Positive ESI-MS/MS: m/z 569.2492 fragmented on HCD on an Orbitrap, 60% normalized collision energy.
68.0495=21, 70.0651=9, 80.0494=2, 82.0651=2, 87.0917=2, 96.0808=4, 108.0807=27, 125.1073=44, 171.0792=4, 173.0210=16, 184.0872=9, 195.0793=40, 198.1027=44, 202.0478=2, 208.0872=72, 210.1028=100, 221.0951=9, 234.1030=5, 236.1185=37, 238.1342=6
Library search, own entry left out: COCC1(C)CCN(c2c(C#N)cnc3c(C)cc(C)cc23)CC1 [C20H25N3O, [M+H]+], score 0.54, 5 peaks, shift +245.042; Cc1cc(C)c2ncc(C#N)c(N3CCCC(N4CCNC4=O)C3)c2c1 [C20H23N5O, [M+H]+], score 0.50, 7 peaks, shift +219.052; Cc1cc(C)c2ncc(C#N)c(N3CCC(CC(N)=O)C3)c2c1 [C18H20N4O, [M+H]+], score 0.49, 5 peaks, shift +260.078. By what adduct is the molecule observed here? [M+H]+. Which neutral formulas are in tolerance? C17H43ClFN10O2PS2 (-0.5 ppm), C28H44ClF3O2S2 (-0.7 ppm), C29H31F3N6O3 (+1.7 ppm), C17H42Cl2N10O5S (-3.2 ppm), C26H41ClF3N2O4P (-4.5 ppm); 245 CHNOPSFCl formulas within 5 ppm. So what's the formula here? C29H31F3N6O3. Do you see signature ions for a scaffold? 70.0651 = pyrrolinium (proline/pyrrolidine immonium). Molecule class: Benzene and substituted derivatives / Benzoic acids and derivatives. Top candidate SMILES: O=C(NCC(=O)N1CCC(NC2CCC(O)(c3ccc(-c4ncccn4)cn3)CC2)C1)c1cccc(C(F)(F)F)c1.
